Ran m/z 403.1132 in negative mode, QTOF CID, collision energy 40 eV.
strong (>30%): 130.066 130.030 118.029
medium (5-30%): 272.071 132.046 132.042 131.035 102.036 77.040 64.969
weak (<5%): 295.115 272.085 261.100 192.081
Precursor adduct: [M-H]-. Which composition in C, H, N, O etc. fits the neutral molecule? C23H20N2O3S. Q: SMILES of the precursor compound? c1ccc(C2c3ccccc3CCN2S(=O)(=O)Cc2noc3ccccc23)cc1. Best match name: (1S)-2-[(1,2-benzoxazol-3-yl)methanesulfonyl]-1-phenyl-1,2,3,4-tetrahydroisoquinoline.
